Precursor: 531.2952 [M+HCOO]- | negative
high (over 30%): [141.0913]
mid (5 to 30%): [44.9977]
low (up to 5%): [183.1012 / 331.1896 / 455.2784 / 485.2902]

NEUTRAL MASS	486.2981
FORMULA	C29H42O6
CLASS	Lipids and lipid-like molecules > Steroids and steroid derivatives > Pregnane steroids
GROUPS	ester; ketone; alcohol; steroid-type tetracycle
SMILES	CC12CCC(=O)C=C1CCC1C2C(O)CC2(C)C1CCC2(O)C(=O)COC(=O)CCC1CCCC1
NAME	Hydrocortisone cypionate
INSTRUMENT	Orbitrap ID-X
COLLISION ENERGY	NCE 20%
